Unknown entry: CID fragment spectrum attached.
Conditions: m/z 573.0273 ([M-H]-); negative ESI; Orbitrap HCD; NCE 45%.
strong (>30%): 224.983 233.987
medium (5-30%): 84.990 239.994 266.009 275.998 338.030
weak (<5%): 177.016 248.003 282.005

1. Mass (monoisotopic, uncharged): 574.0344
2. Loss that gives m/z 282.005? C12H12Cl2FNO2
3. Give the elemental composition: C24H19Cl2F3N2O5S
4. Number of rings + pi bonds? 14
5. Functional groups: alcohol, sulfonamide, benzene ring, indole, trifluoromethyl, aryl chloride
6. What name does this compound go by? Anticancer agent 7
7. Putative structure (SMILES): O=S(=O)(NC1COCC(n2c3ccc(Cl)cc3c3cc(Cl)ccc32)C1O)c1ccc(OC(F)(F)F)cc1
